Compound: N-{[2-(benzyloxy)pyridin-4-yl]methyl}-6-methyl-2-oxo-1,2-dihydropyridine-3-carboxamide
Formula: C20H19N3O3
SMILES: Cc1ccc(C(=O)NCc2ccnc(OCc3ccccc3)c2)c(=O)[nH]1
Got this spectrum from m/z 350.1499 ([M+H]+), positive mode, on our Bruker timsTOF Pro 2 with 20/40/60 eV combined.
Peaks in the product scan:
ABUNDANT [over 30%]: 350.1507 [C20H20N3O3+] / 215.1190 [C13H15N2O+] / 136.0401 [C7H6NO2+] / 91.0552 [C7H7+]. LESS ABUNDANT [5 to 30%]: 198.0924 [C13H12NO+] / 108.0451 [C6H6NO+]. LOW ABUNDANCE [up to 5%]: 332.1395 [C20H18N3O2+] / 272.1038 [C14H14N3O3+] / 259.0963 [C13H13N3O3+] / 226.0872 [C14H12NO2+] / 196.0765 [C13H10NO+] / 180.0815 [C13H10N+] / 170.0975 [C12H12N+] / 153.0699 / 137.0714 [C7H9N2O+] / 80.0502 [C5H6N+].
Ion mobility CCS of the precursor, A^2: 184.8
